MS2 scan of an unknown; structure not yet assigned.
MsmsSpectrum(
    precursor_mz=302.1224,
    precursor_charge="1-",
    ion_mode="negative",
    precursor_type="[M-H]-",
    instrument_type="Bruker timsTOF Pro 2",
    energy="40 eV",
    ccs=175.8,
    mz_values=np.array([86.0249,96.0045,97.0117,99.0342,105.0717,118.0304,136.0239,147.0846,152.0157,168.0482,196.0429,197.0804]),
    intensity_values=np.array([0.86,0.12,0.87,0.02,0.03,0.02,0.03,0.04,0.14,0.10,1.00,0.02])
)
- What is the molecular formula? C17H21NO2S
- Structure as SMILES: C(CNC(=O)C(C)(O)C(C)c1ccccc1)c1cccs1
